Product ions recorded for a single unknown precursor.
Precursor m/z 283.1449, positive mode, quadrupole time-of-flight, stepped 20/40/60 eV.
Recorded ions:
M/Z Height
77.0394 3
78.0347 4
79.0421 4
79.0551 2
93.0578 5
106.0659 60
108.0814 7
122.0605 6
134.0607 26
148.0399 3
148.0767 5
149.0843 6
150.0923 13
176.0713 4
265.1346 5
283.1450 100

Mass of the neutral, [M+H]+ basis: 283.1449 - 1.0073 = 282.1376 Da
Even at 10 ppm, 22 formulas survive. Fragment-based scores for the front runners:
C14H19FN2O3 -1.2 ppm, 97%
C17H18N2O2 +2.8 ppm, 100%
C10H15FN8O +8.3 ppm, 96%
C14H22N2O2S -9.1 ppm, 97%
Fragment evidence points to C17H18N2O2; deviation +2.8 ppm, 10 rings plus double bonds.
Here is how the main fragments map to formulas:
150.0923 C9H12NO+, loss of C8H7NO
149.0843 C9H11NO+, loss of C8H8NO
134.0607 C8H8NO+, loss of C9H11NO
108.0814 C7H10N+, loss of C10H9NO2
106.0659 C7H8N+, loss of C10H11NO2
Suggested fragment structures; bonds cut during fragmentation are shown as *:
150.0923 *N1CCCc2cccc(O)c21
149.0843 *N1CCCc2cccc(O)c21
134.0607 *C(=O)C(C)c1cccnc1
108.0814 *C(C)c1cccnc1
Match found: C17H18N2O2 / CC(C(=O)N1CCCc2cccc(O)c21)c1cccnc1
